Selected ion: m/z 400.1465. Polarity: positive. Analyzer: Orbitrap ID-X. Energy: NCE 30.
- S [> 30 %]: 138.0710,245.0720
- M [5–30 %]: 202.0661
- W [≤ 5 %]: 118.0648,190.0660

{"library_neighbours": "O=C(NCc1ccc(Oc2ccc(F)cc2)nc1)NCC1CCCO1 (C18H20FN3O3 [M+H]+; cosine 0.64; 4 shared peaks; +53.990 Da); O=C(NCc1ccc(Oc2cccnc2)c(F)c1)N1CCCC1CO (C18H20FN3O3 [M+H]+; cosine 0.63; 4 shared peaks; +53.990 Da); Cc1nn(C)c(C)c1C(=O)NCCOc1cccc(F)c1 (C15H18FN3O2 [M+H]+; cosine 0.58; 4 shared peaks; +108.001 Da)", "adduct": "[M+H]+", "candidate_formulas": "C21H19F2N3O3 (-0.6 ppm), C16H28ClF2N3S2 (+2.8 ppm), C10H21F4N5O7 (+3.8 ppm); 66 CHNOPSFCl formulas within 5 ppm", "formula": "C21H19F2N3O3", "smiles": "O=C(NCc1ccc(Oc2cccnc2)c(F)c1)NCC(O)c1ccc(F)cc1"}
